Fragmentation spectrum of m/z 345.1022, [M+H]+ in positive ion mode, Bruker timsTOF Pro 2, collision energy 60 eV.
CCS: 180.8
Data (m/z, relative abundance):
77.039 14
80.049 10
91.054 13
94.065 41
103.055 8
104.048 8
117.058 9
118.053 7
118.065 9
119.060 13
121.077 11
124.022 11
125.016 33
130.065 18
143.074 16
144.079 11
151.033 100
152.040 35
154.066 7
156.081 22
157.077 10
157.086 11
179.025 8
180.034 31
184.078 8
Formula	C16H16N4O3S
Smiles	Cc1ccc([N+](=O)[O-])c(C)c1NCc1cc(=O)n2c(C)csc2n1
